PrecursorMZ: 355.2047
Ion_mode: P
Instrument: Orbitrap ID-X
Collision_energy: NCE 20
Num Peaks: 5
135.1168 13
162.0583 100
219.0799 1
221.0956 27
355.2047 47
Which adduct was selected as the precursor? [M+H]+. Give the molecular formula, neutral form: C18H30N2O3S. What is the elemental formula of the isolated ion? C18H31N2O3S+. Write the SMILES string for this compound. CN(CC(=O)N(C)C1C2CC3CC(C2)CC1C3)C1CCS(=O)(=O)C1.
